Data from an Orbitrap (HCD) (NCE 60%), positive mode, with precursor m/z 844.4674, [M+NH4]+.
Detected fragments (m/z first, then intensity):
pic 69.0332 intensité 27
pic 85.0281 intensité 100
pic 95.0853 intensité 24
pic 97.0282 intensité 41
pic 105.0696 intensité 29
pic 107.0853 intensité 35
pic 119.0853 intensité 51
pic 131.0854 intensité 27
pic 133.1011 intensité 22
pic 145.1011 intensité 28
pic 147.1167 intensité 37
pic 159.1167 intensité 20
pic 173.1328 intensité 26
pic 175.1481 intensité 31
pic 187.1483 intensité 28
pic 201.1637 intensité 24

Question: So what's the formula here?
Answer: C42H66O16
Question: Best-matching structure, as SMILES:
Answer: C1CC2(C(=O)OC3OC(COC4OC(CO)C(O)C(O)C4O)C(O)C(O)C3O)CCC(C)C(C)(O)C2C2=CCC3C4(C)CCC(O)C(C)(C(=O)O)C4CCC3(C)C12C
